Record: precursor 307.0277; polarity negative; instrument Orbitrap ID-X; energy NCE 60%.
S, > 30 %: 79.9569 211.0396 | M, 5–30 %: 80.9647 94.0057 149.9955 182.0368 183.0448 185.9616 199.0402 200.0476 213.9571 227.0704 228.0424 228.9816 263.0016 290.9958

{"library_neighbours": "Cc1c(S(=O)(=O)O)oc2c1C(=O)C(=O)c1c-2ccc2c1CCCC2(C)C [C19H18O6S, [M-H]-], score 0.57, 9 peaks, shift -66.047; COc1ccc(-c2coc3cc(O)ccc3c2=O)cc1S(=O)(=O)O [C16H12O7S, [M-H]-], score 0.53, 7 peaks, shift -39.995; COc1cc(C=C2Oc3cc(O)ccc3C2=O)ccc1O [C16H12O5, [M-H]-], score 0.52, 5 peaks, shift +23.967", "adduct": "[M-H]-", "formula": "C14H12O6S", "class": "Benzene and substituted derivatives / Benzophenones", "groups": "ketone; phenol; methoxy; sulfonic acid; benzene ring", "smiles": "COc1cc(O)c(C(=O)c2ccccc2)cc1S(=O)(=O)O", "name": "Sulisobenzone"}
